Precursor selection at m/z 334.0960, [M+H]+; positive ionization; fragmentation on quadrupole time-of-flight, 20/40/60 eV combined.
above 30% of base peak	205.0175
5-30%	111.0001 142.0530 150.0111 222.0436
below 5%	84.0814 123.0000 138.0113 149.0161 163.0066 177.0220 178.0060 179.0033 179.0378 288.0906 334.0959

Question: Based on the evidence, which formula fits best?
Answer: C16H16ClN3O3
Question: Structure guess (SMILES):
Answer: C(C)(NC(=O)c1cnn(-c2cccc(Cl)c2)c1)(C(=O)O)C1CC1
